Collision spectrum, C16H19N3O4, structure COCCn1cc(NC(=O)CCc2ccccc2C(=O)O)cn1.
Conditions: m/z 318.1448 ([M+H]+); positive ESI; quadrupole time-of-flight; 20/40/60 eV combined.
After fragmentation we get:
+++ (above 30% of base peak): m/z 103.055 [C8H7+],131.050 [C9H7O+],142.098 [C6H12N3O+],300.135 [C16H18N3O3+]
++ (5-30%): m/z 77.039 [C6H5+],133.065 [C9H9O+],149.060 [C9H9O2+],159.045 [C10H7O2+],168.077 [C7H10N3O2+],272.140 [C15H18N3O2+],318.145 [C16H20N3O4+]
